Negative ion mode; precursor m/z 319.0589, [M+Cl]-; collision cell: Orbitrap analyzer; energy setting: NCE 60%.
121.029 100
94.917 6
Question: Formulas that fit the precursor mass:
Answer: C13H16O7 (-0.4 ppm), C8H17ClN4O5 (+2.6 ppm), C14H20O2S2 (-3.4 ppm); 17 CHNOPSFCl formulas within 5 ppm
Question: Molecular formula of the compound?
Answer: C13H16O7
Question: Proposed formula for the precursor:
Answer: C13H16ClO7-
Question: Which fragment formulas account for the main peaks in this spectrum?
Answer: 121.029 C7H5O2-
Question: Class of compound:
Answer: Organooxygen compounds / Carbohydrates and carbohydrate conjugates
Question: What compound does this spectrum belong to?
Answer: Helicide
Question: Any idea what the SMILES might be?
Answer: O=Cc1ccc(OC2OC(CO)C(O)C(O)C2O)cc1
